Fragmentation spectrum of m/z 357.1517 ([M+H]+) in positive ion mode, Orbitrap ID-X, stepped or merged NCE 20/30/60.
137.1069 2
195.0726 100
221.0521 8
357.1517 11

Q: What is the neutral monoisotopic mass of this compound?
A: 356.1449
Q: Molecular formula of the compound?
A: C19H18F2N4O
Q: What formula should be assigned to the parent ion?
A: C19H19F2N4O+
Q: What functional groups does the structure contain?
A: aniline nitrogen, urea, benzene ring, pyridine, aryl fluoride
Q: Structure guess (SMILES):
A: Cc1cc(NC(=O)Nc2ccc(N(C)C)cc2)c2cc(F)cc(F)c2n1
